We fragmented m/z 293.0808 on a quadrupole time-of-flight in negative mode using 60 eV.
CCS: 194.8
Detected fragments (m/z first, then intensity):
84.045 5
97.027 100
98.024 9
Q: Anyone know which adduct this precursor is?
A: [M-H]-
Q: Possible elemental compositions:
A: C13H15ClN4O2 (-0.9 ppm), C10H18N2O6S (-1.6 ppm), C9H13F3N6S (+2.1 ppm); 48 CHNOPSFCl formulas within 10 ppm
Q: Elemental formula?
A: C13H15ClN4O2
Q: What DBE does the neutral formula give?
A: 8
Q: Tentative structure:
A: C(c1nc(=O)[nH][nH]1)N1CCOC(c2ccc(Cl)cc2)C1
